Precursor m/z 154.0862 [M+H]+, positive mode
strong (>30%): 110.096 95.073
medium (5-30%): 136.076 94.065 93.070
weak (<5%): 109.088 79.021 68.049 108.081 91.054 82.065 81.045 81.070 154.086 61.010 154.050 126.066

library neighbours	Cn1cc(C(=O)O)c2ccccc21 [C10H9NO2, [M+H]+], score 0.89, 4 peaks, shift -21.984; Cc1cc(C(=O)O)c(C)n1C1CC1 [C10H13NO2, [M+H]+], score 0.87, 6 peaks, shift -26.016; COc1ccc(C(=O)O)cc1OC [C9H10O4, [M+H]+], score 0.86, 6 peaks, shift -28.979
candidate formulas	C8H11NO2 (-0.4 ppm)
formula	C8H11NO2
fragments	136.076 C8H10NO+; 110.096 C7H12N+; 95.073 C6H9N+; 94.065 C6H8N+; 93.070 C7H9+
rdbe	4
groups	carboxylic acid
smiles	Cc1cc(C(=O)O)c(C)n1C
instrument	Orbitrap ID-X
collision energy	NCE 30
